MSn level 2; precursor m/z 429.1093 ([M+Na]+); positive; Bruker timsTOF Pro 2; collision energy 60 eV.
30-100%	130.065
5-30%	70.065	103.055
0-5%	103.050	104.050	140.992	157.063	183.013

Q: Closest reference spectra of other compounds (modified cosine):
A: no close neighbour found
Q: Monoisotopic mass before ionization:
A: 406.1197
Q: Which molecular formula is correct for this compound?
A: C22H19ClN4O2
Q: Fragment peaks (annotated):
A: 130.065 C9H8N+; 70.065 C4H8N+
Q: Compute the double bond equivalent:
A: 15
Q: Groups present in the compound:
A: amide; benzene ring; indole; aryl chloride
Q: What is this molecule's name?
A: N-{[5-(2-chlorophenyl)-1,3,4-oxadiazol-2-yl]methyl}-N-cyclopropyl-2-(1H-indol-3-yl)acetamide
Q: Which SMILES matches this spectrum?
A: O=C(Cc1c[nH]c2ccccc12)N(Cc1nnc(-c2ccccc2Cl)o1)C1CC1
